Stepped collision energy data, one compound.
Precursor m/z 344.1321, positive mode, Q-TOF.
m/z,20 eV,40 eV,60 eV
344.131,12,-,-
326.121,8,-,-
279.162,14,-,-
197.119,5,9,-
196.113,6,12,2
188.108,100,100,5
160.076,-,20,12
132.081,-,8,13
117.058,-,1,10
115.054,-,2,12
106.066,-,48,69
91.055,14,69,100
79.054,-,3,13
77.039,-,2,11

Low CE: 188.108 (C12H14NO+) most intense. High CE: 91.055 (C7H7+) most intense.
How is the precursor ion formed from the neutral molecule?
[M+H]+
Which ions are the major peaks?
188.108 C12H14NO+, 160.076 C10H10NO+, 132.081 C9H10N+, 106.066 C7H8N+, 91.055 C7H7+, 79.054 C6H7+, 77.039 C6H5+
Formula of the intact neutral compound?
C19H21NO3S
Q: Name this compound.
N-[3-(phenylmethanesulfonylmethyl)phenyl]cyclobutanecarboxamide
What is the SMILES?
O=C(Nc1cccc(CS(=O)(=O)Cc2ccccc2)c1)C1CCC1
